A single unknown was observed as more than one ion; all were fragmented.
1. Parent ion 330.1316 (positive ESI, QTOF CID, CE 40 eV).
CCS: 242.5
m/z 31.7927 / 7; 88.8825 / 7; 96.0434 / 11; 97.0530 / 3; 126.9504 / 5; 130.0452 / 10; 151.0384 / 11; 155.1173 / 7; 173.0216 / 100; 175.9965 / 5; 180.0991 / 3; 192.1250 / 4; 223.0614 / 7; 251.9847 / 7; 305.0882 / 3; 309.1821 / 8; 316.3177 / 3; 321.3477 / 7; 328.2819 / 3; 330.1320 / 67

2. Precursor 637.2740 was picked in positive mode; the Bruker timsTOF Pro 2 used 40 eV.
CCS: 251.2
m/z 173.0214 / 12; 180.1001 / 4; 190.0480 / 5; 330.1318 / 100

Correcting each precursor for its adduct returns 307.1424 from 330.1316 as [M+Na]+, 307.1424 from 637.2740 as [2M+Na]+.
- what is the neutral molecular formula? C16H21NO5
- Formula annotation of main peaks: from the [2M+Na]+ precursor, 330.1318 C16H21NNaO5+, 190.0480 C8H9NNaO3+, 180.1001 C8H15NNaO2+, 173.0214 C8H6NaO3+
- Predicted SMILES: COc1cccc(C(=O)NC2(CC(=O)O)CCCCC2)c1O
- Proposed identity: 2-[1-(2-hydroxy-3-methoxybenzamido)cyclohexyl]acetic acid
